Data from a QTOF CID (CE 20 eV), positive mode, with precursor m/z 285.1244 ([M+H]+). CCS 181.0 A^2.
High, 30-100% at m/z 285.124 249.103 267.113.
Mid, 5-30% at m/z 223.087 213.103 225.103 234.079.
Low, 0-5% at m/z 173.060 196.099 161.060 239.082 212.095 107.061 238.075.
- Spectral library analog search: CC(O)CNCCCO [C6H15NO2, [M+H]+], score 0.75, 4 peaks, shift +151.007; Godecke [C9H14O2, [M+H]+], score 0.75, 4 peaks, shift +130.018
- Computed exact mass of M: 284.1161
- Elemental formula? C16H16N2O3
- Which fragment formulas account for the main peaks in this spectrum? 267.113 C16H15N2O2+; 249.103 C16H13N2O+; 225.103 C14H13N2O+; 223.087 C14H11N2O+; 213.103 C13H13N2O+
- Substructure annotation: carboxylic acid, benzene ring
- Putative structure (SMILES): CC(=Cc1cccc(OCCC(=O)O)c1)c1cnccn1
